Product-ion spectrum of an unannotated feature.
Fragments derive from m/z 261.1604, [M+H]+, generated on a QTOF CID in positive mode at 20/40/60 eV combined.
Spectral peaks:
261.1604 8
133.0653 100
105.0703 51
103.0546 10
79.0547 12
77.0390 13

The [M+H]+ assignment implies a neutral mass of 261.1604 - 1.0073 = 260.1531 Da.
10 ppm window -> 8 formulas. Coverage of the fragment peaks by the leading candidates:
C8H20N8S -0.2 ppm, 41%
C15H20N2O2 +2.5 ppm, 100%
C13H25O3P -3.9 ppm, 7%
C10H21ClN6 +5.8 ppm, 60%
C8H17FN8O +8.4 ppm, 95%
Formula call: C15H20N2O2 | +2.5 ppm | RDBE 7
Product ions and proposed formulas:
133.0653 C9H9O+, loss of C6H12N2O
105.0703 C8H9+, loss of C7H12N2O2
103.0546 C8H7+, loss of C7H14N2O2
79.0547 C6H7+, loss of C9H14N2O2
77.0390 C6H5+, loss of C9H16N2O2; phenyl
Pieces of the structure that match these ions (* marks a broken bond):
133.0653 *C(=O)c1cccc(C)c1C
105.0703 *c1cccc(C)c1C
103.0546 *c1cccc(C)c1C
Verdict: Cc1cccc(C(=O)N2CCC(CC(N)=O)C2)c1C (formula C15H20N2O2).
